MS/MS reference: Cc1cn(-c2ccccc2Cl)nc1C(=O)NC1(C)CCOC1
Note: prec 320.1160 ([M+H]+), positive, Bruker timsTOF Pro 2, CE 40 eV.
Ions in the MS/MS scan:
Tall:
219.033 [C11H8ClN2O+]
Medium:
155.061 [C10H7N2+], 218.049 [C11H9ClN3+]
Short:
138.011
CCS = 175.9
